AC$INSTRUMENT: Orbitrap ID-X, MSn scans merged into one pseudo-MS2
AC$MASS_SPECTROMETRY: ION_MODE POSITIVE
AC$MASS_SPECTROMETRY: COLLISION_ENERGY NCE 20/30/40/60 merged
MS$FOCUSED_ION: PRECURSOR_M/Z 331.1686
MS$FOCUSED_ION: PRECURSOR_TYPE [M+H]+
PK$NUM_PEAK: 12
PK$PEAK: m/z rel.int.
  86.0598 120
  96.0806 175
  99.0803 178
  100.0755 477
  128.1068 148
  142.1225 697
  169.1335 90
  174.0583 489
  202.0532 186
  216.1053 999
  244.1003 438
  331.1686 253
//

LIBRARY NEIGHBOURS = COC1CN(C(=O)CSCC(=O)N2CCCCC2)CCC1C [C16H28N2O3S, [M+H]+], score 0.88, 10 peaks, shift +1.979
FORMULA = C15H26N2O4S
FRAGMENTS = 244.1003 C11H18NO3S+; 216.1053 C10H18NO2S+; 202.0532 C8H12NO3S+; 174.0583 C7H12NO2S+; 142.1225 C8H16NO+; 100.0755 C5H10NO+; 99.0803 C6H11O+; 96.0806 C6H10N+
GROUPS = amide; methoxy; thioether; piperidine; morpholine
SMILES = COC1CN(C(=O)CSCC(=O)N2CCOCC2)CCC1C
